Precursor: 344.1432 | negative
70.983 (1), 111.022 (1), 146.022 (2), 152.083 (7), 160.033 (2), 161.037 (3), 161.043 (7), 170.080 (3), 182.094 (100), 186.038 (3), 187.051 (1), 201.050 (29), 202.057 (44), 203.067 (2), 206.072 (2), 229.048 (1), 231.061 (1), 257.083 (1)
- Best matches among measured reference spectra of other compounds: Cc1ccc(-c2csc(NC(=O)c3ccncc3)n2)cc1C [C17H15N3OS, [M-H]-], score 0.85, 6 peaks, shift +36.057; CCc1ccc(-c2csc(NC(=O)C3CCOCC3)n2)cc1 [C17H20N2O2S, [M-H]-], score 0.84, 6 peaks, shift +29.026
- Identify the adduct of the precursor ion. [M-H]-
- Formula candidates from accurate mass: C16H25FNO4P (-0.1 ppm), C18H23N3O2S (-1.8 ppm), C9H22F2N7O3P (+4.3 ppm), C13H18F3N7O (-5.8 ppm), C21H19N3O2 (+8.0 ppm); 59 CHNOPSFCl formulas within 10 ppm
- What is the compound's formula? C18H23N3O2S
- SMILES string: CCc1ccc(-c2csc(NC(=O)C3COCCN3CC)n2)cc1
- Can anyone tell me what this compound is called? 4-ethyl-N-[4-(4-ethylphenyl)-1,3-thiazol-2-yl]morpholine-3-carboxamide
- MS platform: Bruker timsTOF Pro 2
- Energy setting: 60 eV
- CCS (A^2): 194.0
